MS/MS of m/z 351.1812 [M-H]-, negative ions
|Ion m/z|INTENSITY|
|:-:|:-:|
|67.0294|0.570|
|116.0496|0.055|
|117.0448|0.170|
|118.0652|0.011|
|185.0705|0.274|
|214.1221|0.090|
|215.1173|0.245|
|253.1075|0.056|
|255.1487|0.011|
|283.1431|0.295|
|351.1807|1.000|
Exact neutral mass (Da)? 352.1899. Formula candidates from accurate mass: C12H28N6O4S (-2.3 ppm), C20H29FO2S (+3.5 ppm), C20H24N4O2 (-4.1 ppm); 22 CHNOPSFCl formulas within 5 ppm. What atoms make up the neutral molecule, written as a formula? C20H24N4O2. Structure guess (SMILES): Cc1oc(-c2ccc(NC(=O)CC(C)(C)C)cc2)nc1Cn1cccn1. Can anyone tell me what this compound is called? 3,3-DIMETHYL-N-(4-{5-METHYL-4-[(1H-PYRAZOL-1-YL)METHYL]-1,3-OXAZOL-2-YL}PHENYL)BUTANAMIDE. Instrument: Orbitrap ID-X. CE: stepped or merged NCE 20/45/60.
